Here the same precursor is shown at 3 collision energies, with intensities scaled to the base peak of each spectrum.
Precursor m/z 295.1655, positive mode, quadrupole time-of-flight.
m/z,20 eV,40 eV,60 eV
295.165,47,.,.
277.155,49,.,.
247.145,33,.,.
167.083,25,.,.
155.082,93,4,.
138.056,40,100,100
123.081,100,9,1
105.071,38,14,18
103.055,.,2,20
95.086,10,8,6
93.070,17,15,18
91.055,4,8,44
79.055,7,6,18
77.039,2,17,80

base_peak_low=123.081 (C8H11O+); base_peak_high=138.056 (C7H8NO2+)
{"adduct": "[M+H]+", "formula": "C15H22N2O4", "smiles": "CCCc1cc(C(=O)NC2CC(O)C23CCOCC3)no1"}
